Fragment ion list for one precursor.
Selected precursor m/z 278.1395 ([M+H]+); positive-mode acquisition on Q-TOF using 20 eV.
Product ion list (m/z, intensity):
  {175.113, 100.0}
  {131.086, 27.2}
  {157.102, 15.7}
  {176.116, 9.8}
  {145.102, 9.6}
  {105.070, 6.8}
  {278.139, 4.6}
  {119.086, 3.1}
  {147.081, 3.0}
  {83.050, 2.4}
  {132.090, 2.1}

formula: C15H19NO4
smiles: Cc1ccccc1C1(C(=O)NCC(=O)O)CCOCC1
